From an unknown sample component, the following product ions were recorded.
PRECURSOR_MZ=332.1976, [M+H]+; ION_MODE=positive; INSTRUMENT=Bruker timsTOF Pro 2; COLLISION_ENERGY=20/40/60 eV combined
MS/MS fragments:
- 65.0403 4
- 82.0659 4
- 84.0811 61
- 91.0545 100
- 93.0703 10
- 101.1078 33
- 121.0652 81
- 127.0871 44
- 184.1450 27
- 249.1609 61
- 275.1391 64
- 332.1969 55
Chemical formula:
C18H25N3O3
What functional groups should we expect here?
amide, methoxy, urea, benzene ring, piperidine
Any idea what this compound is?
1-{1-[2-(2-methoxyphenyl)acetyl]piperidin-4-yl}-3-(prop-2-en-1-yl)urea
Assigned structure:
C=CCNC(=O)NC1CCN(C(=O)Cc2ccccc2OC)CC1
